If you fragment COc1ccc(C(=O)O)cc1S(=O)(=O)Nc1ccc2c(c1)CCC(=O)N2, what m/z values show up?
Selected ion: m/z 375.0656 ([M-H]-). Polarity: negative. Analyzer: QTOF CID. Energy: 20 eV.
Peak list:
strong (>30%): 171.0123 [C7H7O3S-] 215.0025 [C8H7O5S-] 375.0659 [C17H15N2O6S-]
weak (<5%): 107.0506 [C7H7O-] 121.0292 [C7H5O2-] 151.0392 [C8H7O3-] 159.0564 [C9H7N2O-] 161.0711 [C9H9N2O-]
Collision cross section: 184.9
